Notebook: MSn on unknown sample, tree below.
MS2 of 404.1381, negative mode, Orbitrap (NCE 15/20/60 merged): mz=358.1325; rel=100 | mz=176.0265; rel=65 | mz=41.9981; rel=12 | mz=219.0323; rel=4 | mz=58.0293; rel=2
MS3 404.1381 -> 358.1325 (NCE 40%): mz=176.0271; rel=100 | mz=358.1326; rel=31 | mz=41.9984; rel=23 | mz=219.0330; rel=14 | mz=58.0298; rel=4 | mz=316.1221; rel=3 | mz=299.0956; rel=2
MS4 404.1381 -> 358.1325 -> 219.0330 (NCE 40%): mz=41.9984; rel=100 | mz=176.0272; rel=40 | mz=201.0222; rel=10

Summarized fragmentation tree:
C20H23ClN3O4- -(CH2O2)-> C19H21ClN3O2- -(C8H13NO)-> C11H8ClN2O-
ADDUCT: [M+HCOO]-
FORMULA: C19H22ClN3O2
SMILES: CC(=O)NC1CCC(NC(=O)c2cc(-c3ccc(Cl)cc3)c[nH]2)CC1
NAME: 4-(4-chlorophenyl)-N-(4-acetamidocyclohexyl)-1H-pyrrole-2-carboxamide
